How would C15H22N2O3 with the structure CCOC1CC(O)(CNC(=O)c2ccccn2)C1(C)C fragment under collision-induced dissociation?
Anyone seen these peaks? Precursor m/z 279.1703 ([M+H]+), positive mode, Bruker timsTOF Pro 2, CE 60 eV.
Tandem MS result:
[77.039,6] = C6H5+,[78.035,100] = C5H4N+,[91.055,4] = C7H7+,[94.066,7] = C6H8N+,[108.081,9] = C7H10N+,[181.076,2]
